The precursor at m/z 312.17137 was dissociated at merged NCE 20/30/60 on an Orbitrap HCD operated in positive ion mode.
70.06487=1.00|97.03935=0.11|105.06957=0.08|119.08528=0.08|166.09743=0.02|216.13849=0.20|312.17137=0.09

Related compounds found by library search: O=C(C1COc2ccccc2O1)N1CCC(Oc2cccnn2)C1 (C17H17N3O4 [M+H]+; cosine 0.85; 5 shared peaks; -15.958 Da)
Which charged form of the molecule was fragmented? [M+H]+
Formula: C18H21N3O2
For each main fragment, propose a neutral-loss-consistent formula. 216.13849 C14H18NO+; 97.03935 C4H5N2O+; 70.06487 C4H8N+
What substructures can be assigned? amide; benzene ring; pyrrolidine; pyrimidine
Annotation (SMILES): Cc1cccc(CCC(=O)N2CCC(Oc3ncccn3)C2)c1
